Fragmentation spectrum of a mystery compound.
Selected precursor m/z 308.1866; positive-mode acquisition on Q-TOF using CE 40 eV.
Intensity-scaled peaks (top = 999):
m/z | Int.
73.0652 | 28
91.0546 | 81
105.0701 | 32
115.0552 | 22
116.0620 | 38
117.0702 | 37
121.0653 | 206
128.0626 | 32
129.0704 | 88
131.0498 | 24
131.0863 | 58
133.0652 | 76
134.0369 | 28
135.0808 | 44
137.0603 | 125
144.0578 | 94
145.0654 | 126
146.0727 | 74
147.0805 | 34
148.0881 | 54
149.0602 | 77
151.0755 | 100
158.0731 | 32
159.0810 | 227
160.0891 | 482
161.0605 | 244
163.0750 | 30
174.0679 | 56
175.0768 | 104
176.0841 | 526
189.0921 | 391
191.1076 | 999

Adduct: [M+H]+
Formula: C17H25NO4
Smiles: COc1cc(CC2CN(C(=O)C(O)C(C)C)C2)cc(OC)c1
